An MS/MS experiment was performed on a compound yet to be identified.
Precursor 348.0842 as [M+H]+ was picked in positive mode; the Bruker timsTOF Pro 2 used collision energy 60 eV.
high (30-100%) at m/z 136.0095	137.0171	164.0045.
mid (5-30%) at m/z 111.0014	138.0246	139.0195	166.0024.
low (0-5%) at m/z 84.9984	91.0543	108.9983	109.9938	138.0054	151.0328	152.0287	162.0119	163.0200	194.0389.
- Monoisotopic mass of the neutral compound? 347.0762
- Formula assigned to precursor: C16H18N3O2S2+
- Major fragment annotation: 164.0045 C7H4N2OS+; 163.0200 C9H7OS+; 138.0246 C6H6N2S+; 137.0171 C6H5N2S+; 136.0095 C6H4N2S+; 108.9983 C5H3NS+; 91.0543 C7H7+; 84.9984 C3H3NS+
- State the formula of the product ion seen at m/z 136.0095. C6H4N2S+
- If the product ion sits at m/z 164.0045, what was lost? C9H14NOS
- Any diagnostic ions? 91.0543 = benzyl/tropylium
- Anyone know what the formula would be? C16H17N3O2S2
- Rings/DBs: 10
- Functional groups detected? amide; benzene ring; imidazole; thiazole
- Which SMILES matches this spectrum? O=C(Cc1cn2ccsc2n1)NCCS(=O)Cc1ccccc1
